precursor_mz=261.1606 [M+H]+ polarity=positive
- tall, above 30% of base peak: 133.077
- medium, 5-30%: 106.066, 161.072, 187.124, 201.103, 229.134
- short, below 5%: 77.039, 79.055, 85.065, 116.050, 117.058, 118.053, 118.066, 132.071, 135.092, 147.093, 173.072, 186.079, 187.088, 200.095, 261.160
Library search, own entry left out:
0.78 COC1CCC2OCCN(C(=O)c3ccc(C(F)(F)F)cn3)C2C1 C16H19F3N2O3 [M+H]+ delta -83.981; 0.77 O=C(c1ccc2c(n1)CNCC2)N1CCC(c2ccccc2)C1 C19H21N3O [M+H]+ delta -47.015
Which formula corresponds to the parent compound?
C15H20N2O2
Which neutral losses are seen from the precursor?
CH4O (methanol) to 229.134
Give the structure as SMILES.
COC1(CC(=O)Nc2ccc3c(c2)CCN3)CCC1
Instrument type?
Bruker timsTOF Pro 2
CE:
20/40/60 eV combined
